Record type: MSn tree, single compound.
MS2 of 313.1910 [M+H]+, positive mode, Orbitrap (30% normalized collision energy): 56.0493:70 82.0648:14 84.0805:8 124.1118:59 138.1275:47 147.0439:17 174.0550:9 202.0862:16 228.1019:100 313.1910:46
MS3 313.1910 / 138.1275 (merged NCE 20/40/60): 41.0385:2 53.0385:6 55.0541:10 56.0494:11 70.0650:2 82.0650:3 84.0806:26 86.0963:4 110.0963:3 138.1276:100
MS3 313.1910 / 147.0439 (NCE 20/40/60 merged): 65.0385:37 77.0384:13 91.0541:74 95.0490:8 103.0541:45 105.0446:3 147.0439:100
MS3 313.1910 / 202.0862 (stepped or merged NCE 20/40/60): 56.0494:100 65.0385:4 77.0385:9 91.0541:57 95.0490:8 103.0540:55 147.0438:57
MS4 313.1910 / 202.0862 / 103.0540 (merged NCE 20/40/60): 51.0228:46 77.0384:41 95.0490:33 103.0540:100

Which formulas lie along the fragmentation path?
C19H25N2O2+, minus C10H9NO2 gives C9H16N+
C19H25N2O2+, minus C10H18N2 gives C9H7O2+
C19H25N2O2+, minus C7H13N gives C12H12NO2+, minus C4H5NO2 gives C8H7+
1. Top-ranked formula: C19H24N2O2
2. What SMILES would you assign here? O=c1cc(N2CCC(N3CCCCC3)CC2)c2ccccc2o1
3. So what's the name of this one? 4-(1',4-bipiperidin-1-yl)-2H-chromen-2-one
